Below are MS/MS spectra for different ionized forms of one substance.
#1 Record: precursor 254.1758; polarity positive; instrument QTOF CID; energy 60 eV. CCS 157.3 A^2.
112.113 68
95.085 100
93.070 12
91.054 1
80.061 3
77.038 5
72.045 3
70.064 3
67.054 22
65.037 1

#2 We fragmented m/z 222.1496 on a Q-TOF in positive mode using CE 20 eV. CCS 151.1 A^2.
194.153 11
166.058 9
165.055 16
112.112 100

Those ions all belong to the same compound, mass 253.1685 from 254.1758 as [M+H]+; 253.1685 from 222.1496 as [M+H-CH3OH]+.
{"formula": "C14H23NO3", "fragments": "from the [M+H]+ precursor, 112.113 C7H14N+; 95.085 C7H11+; 93.070 C7H9+; 80.061 C6H8+; 67.054 C5H7+", "name": "methyl 1-cyclobutaneamido-4-methylcyclohexane-1-carboxylate", "smiles": "COC(=O)C1(NC(=O)C2CCC2)CCC(C)CC1"}
